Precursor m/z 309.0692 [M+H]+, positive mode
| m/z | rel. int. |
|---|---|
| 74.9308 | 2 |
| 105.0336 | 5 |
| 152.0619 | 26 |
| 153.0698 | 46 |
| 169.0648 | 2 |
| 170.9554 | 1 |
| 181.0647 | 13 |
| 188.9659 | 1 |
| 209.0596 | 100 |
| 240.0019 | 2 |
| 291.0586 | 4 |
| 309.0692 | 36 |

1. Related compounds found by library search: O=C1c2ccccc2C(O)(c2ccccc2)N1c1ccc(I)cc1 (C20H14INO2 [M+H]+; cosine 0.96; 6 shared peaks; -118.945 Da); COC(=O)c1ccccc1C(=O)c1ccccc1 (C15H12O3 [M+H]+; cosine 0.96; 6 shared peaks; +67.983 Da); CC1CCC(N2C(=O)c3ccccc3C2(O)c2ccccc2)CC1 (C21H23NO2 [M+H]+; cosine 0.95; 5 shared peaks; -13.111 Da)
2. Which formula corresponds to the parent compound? C17H12N2O2S
3. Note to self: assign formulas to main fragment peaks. 291.0586 C17H11N2OS+, 209.0596 C14H9O2+, 181.0647 C13H9O+, 153.0698 C12H9+, 152.0619 C12H8+, 105.0336 C7H5O+
4. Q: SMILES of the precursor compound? O=C(Nc1nccs1)c1ccc(C(=O)c2ccccc2)cc1
5. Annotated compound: 4-benzoyl-N-(1,3-thiazol-2-yl)benzamide
6. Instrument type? Orbitrap ID-X
7. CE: stepped or merged NCE 20/30/60
